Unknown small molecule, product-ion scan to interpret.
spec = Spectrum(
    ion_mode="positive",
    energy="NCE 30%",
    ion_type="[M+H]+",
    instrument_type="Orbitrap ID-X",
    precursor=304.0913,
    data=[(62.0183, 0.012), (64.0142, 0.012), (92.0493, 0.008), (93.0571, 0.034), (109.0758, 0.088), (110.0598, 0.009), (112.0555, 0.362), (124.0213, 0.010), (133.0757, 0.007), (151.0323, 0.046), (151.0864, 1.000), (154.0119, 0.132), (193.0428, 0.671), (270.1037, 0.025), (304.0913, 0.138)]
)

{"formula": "C15H14FN3OS", "smiles": "CC(=O)Nc1ccc(NC(=S)Nc2ccc(F)cc2)cc1"}
